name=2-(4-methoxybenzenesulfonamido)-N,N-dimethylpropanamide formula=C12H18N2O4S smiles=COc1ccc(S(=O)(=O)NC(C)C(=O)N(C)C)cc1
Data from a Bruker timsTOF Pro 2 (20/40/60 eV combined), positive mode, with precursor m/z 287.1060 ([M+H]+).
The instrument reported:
mz | abundance
171.0117 | 100
77.0391 | 38
107.0497 | 33
92.0262 | 31
214.0537 | 29
241.1010 | 22
123.0444 | 21
179.0488 | 14
135.0559 | 9
155.0167 | 8
287.1064 | 7
269.0959 | 4
